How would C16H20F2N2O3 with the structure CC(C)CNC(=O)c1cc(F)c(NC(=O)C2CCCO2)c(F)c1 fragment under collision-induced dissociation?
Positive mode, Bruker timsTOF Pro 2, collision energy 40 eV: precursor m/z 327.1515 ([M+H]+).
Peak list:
229.1152 26 C11H15F2N2O+
173.0531 48 C7H7F2N2O+
156.0265 100 C7H4F2NO+
130.0472 43 C6H6F2N+
128.0320 3 C6H4F2N+
110.0404 2 C6H5FN+
90.0333 2
71.0497 4 C4H7O+
